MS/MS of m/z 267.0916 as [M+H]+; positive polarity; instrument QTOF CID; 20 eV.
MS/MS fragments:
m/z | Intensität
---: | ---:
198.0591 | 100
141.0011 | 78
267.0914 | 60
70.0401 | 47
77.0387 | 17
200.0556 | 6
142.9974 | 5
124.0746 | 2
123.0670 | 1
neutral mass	266.0837
precursor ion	C11H15N4O2S+
fragments	198.0591 C9H12NO2S+; 141.0011 C6H5O2S+; 77.0387 C6H5+; 70.0401 C2H4N3+
diagnostic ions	77.0387 = phenyl
formula	C11H14N4O2S
rdbe	7
groups	sulfonamide, benzene ring
smiles	CC(Cn1cncn1)NS(=O)(=O)c1ccccc1
